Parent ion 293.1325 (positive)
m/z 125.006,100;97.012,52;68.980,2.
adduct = [M+H]+
candidate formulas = C23H16 (+0.1 ppm), C15H20N2O2S (+2.3 ppm), C12H19ClF2N4 (-4.8 ppm), C12H18F2N2O4 (+6.0 ppm), C7H19ClF2N6O2 (+9.0 ppm); 29 CHNOPSFCl formulas within 10 ppm
formula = C15H20N2O2S
smiles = Cc1cscc1C(=O)N1CCCN(C(=O)C2CC2)CC1
name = 1-cyclopropanecarbonyl-4-(4-methylthiophene-3-carbonyl)-1,4-diazepane
instrument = Bruker timsTOF Pro 2
collision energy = 60 eV
ccs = 161.5
